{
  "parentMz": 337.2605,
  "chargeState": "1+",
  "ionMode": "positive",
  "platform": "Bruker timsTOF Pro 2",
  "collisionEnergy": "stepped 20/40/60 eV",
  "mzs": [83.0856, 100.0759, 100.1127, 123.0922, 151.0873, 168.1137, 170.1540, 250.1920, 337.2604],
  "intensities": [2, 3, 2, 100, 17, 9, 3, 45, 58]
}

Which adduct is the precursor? [M+H]+
Monoisotopic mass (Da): 336.2525
What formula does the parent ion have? C18H33N4O2+
Which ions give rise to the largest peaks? 250.1920 C14H24N3O+; 168.1137 C8H14N3O+; 151.0873 C8H11N2O+; 123.0922 C7H11N2+; 100.0759 C5H10NO+
Write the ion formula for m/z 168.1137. C8H14N3O+
What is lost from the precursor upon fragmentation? C4H9NO (morpholine) to 250.1920
Anything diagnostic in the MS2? 100.0759 = methylene-morpholinium
Which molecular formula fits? C18H32N4O2
Total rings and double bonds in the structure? 5
List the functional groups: amide; tertiary amine; morpholine; pyrazole
Resolved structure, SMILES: Cc1nn(C)c(C)c1CC(=O)NCC(CC(C)C)N1CCOCC1
